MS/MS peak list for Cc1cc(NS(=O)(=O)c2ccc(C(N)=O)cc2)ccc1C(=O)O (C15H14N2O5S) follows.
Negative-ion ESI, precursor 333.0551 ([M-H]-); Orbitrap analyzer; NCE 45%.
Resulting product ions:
41.9981[10] [CNO-] 105.0579[8] [C7H7N-] 106.0658[14] [C7H8N-] 182.0969[72] 207.0921[18] 225.1027[100] 246.0588[7] [C13H12NO2S-] 289.0649[21] [C14H13N2O3S-]
